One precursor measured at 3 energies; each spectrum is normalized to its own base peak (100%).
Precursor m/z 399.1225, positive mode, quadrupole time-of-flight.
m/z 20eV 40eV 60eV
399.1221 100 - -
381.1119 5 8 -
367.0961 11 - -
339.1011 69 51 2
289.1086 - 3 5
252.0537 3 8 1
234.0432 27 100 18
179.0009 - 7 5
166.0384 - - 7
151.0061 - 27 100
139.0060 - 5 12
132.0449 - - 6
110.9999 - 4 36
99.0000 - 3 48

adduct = [M+H]+
fragments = 367.0961 C19H16ClN4O2+, 339.1011 C18H16ClN4O+, 234.0432 C11H9ClN3O+, 110.9999 C6H4Cl+
formula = C20H19ClN4O3
smiles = CCc1nc(C(=O)Nc2cccc(CC(=O)OC)c2)nn1-c1ccccc1Cl
